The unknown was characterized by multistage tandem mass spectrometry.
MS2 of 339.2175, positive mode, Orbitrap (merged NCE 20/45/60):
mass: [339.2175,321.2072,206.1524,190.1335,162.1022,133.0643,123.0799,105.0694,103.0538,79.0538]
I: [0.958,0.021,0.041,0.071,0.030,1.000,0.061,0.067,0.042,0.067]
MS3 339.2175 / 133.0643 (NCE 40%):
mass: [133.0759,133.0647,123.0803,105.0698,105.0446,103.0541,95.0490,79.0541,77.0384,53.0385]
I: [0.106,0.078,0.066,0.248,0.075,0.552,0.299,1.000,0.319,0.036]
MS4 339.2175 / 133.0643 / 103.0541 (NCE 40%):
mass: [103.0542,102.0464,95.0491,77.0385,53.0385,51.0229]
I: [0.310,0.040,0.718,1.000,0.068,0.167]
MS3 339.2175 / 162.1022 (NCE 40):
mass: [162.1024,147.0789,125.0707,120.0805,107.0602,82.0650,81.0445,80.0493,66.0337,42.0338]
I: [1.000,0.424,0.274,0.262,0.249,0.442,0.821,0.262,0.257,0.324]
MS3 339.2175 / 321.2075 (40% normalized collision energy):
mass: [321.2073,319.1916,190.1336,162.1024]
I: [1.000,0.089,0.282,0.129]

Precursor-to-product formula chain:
C20H27N4O+, minus C11H18N4 gives C9H9O+, minus CH2O gives C8H7+
C20H27N4O+, minus C11H15NO gives C9H12N3+
C20H27N4O+, minus H2O gives C20H25N4+
ADDUCT: [M+H]+
FORMULA: C20H26N4O
SMILES: CCc1ccc(C(=O)NCc2cc(C)nc(N3CCCCC3)n2)cc1
